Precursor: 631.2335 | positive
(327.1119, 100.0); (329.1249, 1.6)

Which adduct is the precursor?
[2M+Na]+
Enter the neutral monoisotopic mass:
304.1223
Q: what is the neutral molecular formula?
C16H17FN2O3
Elemental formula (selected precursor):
C32H34F2N4NaO6+
Determine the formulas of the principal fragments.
327.1119 C16H17FN2NaO3+
Instrument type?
Bruker timsTOF Pro 2
CE:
20/40 eV combined
Collision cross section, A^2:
249.7
